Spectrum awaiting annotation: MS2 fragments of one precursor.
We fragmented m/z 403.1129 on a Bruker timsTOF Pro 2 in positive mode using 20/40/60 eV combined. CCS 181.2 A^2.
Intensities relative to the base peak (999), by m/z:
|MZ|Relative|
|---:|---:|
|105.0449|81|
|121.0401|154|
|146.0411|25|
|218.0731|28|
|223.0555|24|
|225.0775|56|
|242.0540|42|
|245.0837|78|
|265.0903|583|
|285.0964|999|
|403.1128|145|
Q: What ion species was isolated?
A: [M+H]+
Q: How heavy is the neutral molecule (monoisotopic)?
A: 402.1052
Q: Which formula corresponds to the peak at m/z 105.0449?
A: C6H5N2+
Q: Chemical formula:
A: C18H13F3N6O2
Q: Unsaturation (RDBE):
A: 14
Q: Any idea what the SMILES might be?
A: N#Cc1ccc(C(=O)N2CCC(c3nc(-c4cccnc4)no3)(C(F)(F)F)C2)[nH]1
